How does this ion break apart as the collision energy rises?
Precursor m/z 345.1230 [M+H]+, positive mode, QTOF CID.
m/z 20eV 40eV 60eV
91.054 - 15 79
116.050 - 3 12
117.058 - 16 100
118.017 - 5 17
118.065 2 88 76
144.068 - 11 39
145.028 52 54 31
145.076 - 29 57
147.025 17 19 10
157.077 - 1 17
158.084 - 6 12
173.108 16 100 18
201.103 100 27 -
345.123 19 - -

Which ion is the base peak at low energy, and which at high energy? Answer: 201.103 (C12H13N2O+) and 117.058 (C8H7N+), respectively.
What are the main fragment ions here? 201.103 C12H13N2O+; 173.108 C11H13N2+; 158.084 C10H10N2+; 157.077 C10H9N2+; 145.076 C9H9N2+; 145.028 C4H6ClN4+; 144.068 C9H8N2+; 118.065 C8H8N+. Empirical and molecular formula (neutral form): C16H17ClN6O. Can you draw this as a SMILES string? Nc1ncnc(NC2CC(=O)N(C3CC3)C2c2cccnc2)c1Cl.
